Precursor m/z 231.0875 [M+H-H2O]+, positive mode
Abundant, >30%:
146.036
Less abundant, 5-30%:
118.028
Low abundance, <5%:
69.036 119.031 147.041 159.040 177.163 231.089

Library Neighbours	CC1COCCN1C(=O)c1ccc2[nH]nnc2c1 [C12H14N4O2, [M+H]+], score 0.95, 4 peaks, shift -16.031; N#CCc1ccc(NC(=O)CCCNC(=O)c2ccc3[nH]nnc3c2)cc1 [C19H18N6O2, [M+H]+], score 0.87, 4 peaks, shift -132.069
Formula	C11H12N4O3
Fragments	146.036 C7H4N3O+
Groups	carboxylic acid, amide, benzene ring
Smiles	O=C(O)C(C)CNC(=O)c1ccc2[nH]nnc2c1
Instrument	Bruker timsTOF Pro 2
Collision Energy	20 eV
Ccs	158.0
